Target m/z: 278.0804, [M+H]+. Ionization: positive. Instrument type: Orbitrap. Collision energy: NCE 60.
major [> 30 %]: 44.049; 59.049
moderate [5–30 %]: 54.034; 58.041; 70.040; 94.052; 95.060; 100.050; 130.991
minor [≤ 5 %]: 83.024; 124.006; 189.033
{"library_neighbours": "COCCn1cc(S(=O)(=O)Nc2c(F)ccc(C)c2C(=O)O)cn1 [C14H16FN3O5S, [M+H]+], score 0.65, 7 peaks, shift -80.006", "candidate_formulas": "C7H17F2N3O2S2 (+0.4 ppm), C9H15N3O5S (-0.4 ppm), C9H12F5NO3 (-2.2 ppm), C8H13FN5O3P (-3.2 ppm); 17 CHNOPSFCl formulas within 5 ppm", "formula": "C9H15N3O5S", "fragments": "130.991 C3H3N2O2S+, 59.049 C3H7O+, 44.049 C2H6N+", "smiles": "COCCn1cc(S(=O)(=O)N(C)CC(=O)O)cn1"}
